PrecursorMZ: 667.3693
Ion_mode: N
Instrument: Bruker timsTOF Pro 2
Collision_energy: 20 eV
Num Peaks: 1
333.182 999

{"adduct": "[2M-H]-", "formula": "C18H26N2O4", "precursor_ion": "C36H51N4O8-"}
